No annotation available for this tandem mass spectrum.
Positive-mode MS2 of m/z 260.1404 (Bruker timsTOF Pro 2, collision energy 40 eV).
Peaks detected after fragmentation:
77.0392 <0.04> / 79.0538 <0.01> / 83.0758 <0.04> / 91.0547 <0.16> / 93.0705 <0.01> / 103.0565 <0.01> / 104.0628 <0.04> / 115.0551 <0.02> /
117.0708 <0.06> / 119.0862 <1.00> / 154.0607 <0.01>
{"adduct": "[M+H]+", "precursor_ion": "C14H18N3O2+", "formula": "C14H17N3O2", "rdbe": "8", "smiles": "Cc1noc(C(=O)N(C)Cc2c(C)cccc2C)n1"}
